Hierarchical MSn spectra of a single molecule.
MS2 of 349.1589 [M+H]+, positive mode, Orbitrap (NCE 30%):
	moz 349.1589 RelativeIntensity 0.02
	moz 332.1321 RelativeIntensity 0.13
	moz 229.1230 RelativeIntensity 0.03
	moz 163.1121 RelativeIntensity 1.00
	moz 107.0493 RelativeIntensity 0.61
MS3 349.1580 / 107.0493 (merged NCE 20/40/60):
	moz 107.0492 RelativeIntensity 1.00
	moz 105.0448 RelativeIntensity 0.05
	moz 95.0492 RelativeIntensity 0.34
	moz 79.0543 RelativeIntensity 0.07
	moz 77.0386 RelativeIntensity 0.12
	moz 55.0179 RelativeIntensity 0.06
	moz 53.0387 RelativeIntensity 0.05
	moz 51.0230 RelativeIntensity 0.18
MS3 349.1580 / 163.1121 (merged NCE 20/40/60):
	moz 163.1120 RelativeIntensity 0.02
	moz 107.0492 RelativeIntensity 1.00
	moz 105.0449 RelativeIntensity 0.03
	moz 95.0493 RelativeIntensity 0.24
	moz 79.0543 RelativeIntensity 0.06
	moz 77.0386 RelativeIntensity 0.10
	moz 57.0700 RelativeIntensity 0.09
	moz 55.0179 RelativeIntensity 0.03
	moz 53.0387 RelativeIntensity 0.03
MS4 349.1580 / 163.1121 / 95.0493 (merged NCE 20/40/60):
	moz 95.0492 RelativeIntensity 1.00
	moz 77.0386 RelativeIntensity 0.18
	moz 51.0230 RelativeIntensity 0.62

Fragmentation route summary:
C18H25N2O3S+, minus C11H18N2O2S gives C7H7O+
C18H25N2O3S+, minus C7H10N2O2S gives C11H15O+, minus C5H8 gives C6H7O+
formula: C18H24N2O3S
smiles: C(CC=C1SC(=O)N(CCN)C1=O)c1ccc(OCCCC)cc1
